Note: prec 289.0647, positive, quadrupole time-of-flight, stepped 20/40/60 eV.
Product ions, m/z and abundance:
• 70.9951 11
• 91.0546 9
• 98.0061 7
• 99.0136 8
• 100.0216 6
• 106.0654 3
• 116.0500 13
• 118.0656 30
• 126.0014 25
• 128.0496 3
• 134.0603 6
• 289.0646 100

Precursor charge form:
[M+H]+
Suggest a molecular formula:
C14H12N2O3S
Molecule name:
1-(4-methyl-1,3-thiazole-5-carbonyl)-2,3-dihydro-1H-indole-3-carboxylic acid
SMILES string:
Cc1ncsc1C(=O)N1CC(C(=O)O)c2ccccc21
